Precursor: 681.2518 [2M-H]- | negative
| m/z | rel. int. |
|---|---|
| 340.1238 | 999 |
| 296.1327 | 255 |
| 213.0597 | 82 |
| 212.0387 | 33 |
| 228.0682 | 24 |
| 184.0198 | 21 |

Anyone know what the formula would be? C16H23NO5S. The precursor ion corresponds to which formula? C32H45N2O10S2-. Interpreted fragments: 296.1327 C15H22NO3S-; 213.0597 C10H13O3S-; 212.0387 C9H10NO3S-. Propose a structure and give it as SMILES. CCOc1ccc(S(=O)(=O)N2CCC(C(=O)O)CC2)c(C)c1C. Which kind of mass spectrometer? Bruker timsTOF Pro 2. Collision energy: 20/40/60 eV combined. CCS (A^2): 241.1.
